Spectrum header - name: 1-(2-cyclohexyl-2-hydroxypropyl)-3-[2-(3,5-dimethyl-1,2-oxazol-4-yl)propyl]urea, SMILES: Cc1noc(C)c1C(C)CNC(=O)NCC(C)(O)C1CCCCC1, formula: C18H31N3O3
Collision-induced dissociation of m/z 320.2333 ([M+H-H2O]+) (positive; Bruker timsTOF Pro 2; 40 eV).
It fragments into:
# tall (above 30% of base peak)
181.098 [C9H13N2O2+]
# medium (5-30%)
138.092 [C8H12NO+],96.081 [C6H10N+],81.070 [C6H9+]
# short (below 5%)
171.056,155.118 [C8H15N2O+],140.143 [C9H18N+],139.087 [C7H11N2O+],123.117 [C9H15+],79.054 [C6H7+],67.054 [C5H7+]
CCS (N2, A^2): 176.9
